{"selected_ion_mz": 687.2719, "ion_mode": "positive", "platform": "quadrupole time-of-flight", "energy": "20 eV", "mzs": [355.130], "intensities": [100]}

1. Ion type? [2M+Na]+
2. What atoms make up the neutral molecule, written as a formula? C17H21ClN4O
